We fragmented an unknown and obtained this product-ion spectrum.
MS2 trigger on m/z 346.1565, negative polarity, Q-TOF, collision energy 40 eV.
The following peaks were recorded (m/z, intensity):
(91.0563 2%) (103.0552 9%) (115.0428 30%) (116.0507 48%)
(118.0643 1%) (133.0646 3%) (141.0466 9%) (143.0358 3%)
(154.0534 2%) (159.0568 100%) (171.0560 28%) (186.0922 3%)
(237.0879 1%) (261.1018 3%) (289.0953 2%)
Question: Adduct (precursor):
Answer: [M-H]-
Question: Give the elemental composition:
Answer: C21H21N3O2
Question: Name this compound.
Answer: N-cyclopropyl-2-[(1H-indol-6-yl)formamido]-3-phenylpropanamide
Question: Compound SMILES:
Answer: O=C(NC(Cc1ccccc1)C(=O)NC1CC1)c1ccc2cc[nH]c2c1
